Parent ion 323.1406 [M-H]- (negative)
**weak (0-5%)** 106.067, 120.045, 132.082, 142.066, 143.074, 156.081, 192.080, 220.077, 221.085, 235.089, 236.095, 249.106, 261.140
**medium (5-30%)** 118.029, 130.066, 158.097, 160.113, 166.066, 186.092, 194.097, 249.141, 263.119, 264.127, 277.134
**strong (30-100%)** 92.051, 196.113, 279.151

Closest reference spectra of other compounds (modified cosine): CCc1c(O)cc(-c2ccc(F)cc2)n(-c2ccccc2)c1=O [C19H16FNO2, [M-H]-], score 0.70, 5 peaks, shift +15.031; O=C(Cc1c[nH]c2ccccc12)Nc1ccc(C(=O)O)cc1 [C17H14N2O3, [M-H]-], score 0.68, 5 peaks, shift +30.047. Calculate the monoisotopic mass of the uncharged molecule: 324.1474. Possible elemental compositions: C19H20N2O3 (+1.5 ppm), C9H18F2N8O3 (+2.7 ppm), C12H25FN4OS2 (+7.7 ppm), C12H25N2O6P (+8.8 ppm); 42 CHNOPSFCl formulas within 10 ppm. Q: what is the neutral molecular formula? C19H20N2O3. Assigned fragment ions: 279.151 C18H19N2O-, 264.127 C17H16N2O-, 92.051 C6H6N-. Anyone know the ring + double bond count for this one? 11. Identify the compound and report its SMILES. Cc1c(C(=O)O)cncc1C(=O)N1CCCC(C)c2ccccc21. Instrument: Bruker timsTOF Pro 2. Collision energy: 40 eV. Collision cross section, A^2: 183.5.
